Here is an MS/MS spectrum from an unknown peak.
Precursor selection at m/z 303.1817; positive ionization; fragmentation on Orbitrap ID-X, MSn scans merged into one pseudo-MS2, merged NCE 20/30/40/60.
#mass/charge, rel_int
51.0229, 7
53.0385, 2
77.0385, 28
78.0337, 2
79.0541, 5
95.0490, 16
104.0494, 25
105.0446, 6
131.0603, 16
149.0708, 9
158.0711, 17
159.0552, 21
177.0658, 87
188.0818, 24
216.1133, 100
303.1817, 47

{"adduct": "[M+H]+", "formula": "C16H22N4O2", "smiles": "Cc1ccn2cc(C(=O)NCCCN3CCOCC3)nc2c1"}
